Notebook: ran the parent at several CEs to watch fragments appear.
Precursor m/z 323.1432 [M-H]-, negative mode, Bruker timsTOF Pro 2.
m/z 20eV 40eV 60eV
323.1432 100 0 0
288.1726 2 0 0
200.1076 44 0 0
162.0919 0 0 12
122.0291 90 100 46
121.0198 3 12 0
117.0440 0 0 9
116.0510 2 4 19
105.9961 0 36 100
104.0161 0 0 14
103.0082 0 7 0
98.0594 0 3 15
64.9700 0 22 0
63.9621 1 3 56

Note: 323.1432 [C16H23N2O3S-] is the top peak at low CE, replaced by 105.9961 [C2H4NO2S-] once the energy is high.
Fragments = 200.1076 C13H14NO-; 162.0919 C10H12NO-; 122.0291 C3H8NO2S-; 121.0198 C3H7NO2S-; 116.0510 C8H6N-; 105.9961 C2H4NO2S-; 104.0161 C3H6NOS-; 98.0594 C5H8NO-
Formula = C16H24N2O3S
Smiles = CC(C)NS(=O)(=O)Cc1ccccc1CNC(=O)C1CCC1
